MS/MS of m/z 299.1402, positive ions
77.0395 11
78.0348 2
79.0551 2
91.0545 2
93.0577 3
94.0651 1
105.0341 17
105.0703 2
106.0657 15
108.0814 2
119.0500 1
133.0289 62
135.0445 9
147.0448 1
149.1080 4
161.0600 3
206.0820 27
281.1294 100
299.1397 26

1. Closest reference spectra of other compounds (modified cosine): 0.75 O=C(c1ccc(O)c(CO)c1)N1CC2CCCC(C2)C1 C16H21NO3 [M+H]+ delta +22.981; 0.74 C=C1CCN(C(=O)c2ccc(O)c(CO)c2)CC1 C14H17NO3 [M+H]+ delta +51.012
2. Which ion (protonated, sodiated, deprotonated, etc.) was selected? [M+H]+
3. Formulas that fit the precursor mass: C12H21F3N2OS (+0.9 ppm), C14H25ClF2S (-1.5 ppm), C17H18N2O3 (+4.0 ppm), C9H22N4O5S (+6.1 ppm), C10H15FN8O2 (+9.1 ppm); 33 CHNOPSFCl formulas within 10 ppm
4. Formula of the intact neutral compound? C17H18N2O3
5. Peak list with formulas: 281.1294 C17H17N2O2+; 206.0820 C11H12NO3+; 149.1080 C9H13N2+; 135.0445 C8H7O2+; 133.0289 C8H5O2+; 106.0657 C7H8N+; 105.0341 C7H5O+; 77.0395 C6H5+
6. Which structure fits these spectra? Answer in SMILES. O=C(O)c1cccc2c1OCCN(CCc1cccnc1)C2
7. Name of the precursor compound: 4-[2-(pyridin-3-yl)ethyl]-2,3,4,5-tetrahydro-1,4-benzoxazepine-9-carboxylic acid
8. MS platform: Bruker timsTOF Pro 2
9. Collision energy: stepped 20/40/60 eV
